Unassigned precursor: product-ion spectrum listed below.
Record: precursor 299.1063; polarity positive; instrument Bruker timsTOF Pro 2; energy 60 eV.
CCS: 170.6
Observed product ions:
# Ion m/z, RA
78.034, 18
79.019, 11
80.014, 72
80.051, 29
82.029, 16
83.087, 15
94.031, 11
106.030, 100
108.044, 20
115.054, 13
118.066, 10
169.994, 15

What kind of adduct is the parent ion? [M+H]+. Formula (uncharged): C13H18N2O4S. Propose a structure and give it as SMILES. C=C(C)CC(C)C(=O)Nc1ccc(O)c(S(N)(=O)=O)c1.
